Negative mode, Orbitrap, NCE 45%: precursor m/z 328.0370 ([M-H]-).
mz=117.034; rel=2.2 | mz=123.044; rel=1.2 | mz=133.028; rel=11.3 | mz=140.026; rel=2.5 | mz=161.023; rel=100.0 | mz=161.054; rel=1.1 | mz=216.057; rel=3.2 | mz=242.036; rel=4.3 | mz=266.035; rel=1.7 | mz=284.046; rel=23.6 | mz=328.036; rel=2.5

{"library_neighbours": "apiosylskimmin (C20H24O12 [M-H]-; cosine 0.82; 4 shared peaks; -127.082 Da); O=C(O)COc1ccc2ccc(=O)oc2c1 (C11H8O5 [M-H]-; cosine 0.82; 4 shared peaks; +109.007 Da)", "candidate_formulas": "C11H21ClNO2PS2 (+0.9 ppm), C10H14ClF6NS (+0.9 ppm), C17H12ClNO4 (-3.7 ppm); 40 CHNOPSFCl formulas within 5 ppm", "formula": "C17H12ClNO4", "precursor_ion": "C17H11ClNO4-", "fragments": "284.046 C16H11ClNO2-, 161.023 C9H5O3-, 133.028 C8H5O2-", "smiles": "Cc1ccc(Cl)cc1NC(=O)c1cc2ccc(O)cc2oc1=O"}
